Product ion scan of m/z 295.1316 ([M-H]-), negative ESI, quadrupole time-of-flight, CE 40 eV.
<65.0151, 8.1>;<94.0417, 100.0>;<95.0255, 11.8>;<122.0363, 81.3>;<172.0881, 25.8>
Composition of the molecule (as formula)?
C15H16N6O
Which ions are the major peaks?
172.0881 C10H10N3-; 122.0363 C5H4N3O-; 95.0255 C4H3N2O-; 94.0417 C4H4N3-; 65.0151 C3HN2-
Molecular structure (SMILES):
Cc1ccccc1-n1nccc1NC(=O)CCc1nnc[nH]1
